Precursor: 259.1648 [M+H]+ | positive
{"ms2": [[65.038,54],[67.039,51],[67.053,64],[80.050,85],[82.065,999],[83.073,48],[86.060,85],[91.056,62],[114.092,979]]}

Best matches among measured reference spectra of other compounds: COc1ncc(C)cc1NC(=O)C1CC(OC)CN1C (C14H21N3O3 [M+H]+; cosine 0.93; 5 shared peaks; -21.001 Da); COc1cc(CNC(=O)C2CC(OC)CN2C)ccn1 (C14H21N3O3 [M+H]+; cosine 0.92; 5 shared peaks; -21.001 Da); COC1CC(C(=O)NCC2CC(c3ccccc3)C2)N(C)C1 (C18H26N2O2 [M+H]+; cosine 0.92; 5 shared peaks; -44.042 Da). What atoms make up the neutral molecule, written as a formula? C12H22N2O4. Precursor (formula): C12H23N2O4+. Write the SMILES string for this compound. COCC1(C(N)=O)CCCN1C(=O)CC(C)(C)O. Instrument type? Bruker timsTOF Pro 2. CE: 60 eV. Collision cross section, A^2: 155.0.
